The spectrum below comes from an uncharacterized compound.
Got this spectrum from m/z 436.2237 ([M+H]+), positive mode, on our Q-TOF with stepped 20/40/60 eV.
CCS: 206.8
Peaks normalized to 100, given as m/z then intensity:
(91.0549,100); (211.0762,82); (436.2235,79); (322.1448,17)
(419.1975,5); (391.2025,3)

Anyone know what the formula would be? C25H29N3O4
SMILES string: NC(=O)C1CCCN1C(=O)C1CCN(C(=O)c2ccc(OCc3ccccc3)cc2)CC1
